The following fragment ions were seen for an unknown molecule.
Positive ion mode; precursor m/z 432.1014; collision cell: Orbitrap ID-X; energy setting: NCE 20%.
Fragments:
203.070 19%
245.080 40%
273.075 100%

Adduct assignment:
[M+H]+
Formula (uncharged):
C22H19ClFNO5
Structure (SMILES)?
CC(=O)Oc1cc(C)cc2oc(=O)c(CC(=O)NCc3c(F)cccc3Cl)c(C)c12
